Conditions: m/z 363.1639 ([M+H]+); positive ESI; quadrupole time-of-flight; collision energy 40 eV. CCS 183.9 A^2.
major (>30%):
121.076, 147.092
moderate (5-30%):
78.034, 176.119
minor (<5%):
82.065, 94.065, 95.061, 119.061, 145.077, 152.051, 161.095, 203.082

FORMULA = C18H20F2N4O2
SMILES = c1(NC(=O)CN2CCN(c3ccccn3)CC2)ccccc1OC(F)F
